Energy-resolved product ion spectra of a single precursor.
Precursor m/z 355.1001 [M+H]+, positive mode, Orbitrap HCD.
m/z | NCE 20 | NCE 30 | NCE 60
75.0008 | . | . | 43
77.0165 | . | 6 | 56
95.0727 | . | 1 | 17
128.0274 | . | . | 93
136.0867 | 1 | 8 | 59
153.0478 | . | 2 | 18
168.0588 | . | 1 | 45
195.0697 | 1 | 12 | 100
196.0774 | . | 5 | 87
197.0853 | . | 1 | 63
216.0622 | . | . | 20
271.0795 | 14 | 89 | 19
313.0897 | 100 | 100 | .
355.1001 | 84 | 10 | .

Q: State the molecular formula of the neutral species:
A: C13H18N6O2S2
Q: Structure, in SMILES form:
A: CC(=O)Nc1nnc(CCCCCc2nnc(NC(C)=O)s2)s1
Q: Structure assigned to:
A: N-(5-{5-[5-(acetylamino)-1,3,4-thiadiazol-2-yl]pentyl}-1,3,4-thiadiazol-2-yl)acetamide
